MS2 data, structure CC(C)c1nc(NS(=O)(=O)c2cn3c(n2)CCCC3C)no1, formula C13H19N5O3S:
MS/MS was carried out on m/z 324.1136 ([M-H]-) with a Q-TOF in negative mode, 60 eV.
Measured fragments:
135.093 (100.0%)(C8H11N2-) 223.030 (11.3%) 80.038 (8.5%)(C4H4N2-) 119.062 (4.5%)(C7H7N2-) 239.061 (3.4%) 133.076 (3.0%)(C8H9N2-)
Collision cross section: 245.0
